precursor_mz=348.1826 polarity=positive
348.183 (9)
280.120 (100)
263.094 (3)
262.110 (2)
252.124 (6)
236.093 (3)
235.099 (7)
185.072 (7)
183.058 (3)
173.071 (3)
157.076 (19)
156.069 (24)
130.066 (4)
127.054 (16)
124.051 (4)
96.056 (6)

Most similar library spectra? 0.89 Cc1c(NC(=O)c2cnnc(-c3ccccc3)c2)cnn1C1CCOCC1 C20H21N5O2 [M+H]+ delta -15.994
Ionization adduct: [M+H]+
Based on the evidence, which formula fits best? C20H21N5O
What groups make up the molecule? amide; benzene ring; pyrazole
Propose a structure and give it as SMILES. Cc1c(NC(=O)c2cnnc(-c3ccccc3)c2)cnn1C1CCCC1
Instrument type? Bruker timsTOF Pro 2
Collision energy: 40 eV
CCS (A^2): 199.4
